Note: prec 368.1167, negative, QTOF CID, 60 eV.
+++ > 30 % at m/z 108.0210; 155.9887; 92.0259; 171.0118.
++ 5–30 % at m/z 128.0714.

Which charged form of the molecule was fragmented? [M-H]-
Deduce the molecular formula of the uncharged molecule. C17H23NO6S
What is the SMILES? CS(=O)(=O)c1ccc(OCCCC(=O)N2CCCC(C(=O)O)C2)cc1
